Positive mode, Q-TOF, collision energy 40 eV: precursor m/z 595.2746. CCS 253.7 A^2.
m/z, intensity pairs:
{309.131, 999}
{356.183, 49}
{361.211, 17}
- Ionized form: [2M+Na]+
- Top-ranked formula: C15H18N4O2
